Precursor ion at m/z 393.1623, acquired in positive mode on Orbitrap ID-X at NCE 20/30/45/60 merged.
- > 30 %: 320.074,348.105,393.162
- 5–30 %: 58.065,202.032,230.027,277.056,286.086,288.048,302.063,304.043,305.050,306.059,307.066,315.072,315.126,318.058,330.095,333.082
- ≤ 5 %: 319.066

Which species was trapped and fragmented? [M+H]+
Which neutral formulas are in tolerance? C23H24N2O2S (-2.1 ppm), C16H31Cl2FO5 (+4.5 ppm), C17H30Cl2N4S (-4.6 ppm); 62 CHNOPSFCl formulas within 5 ppm
MolecularFormula: C23H24N2O2S
What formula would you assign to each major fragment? 348.105 C21H18NO2S+, 320.074 C19H14NO2S+, 306.059 C18H12NO2S+, 305.050 C18H11NO2S+, 58.065 C3H8N+
SMILES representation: Cc1cc(O)c(-c2ccc(C(C)CN(C)C)cc2)c2c1[nH]c(=O)c1sccc12
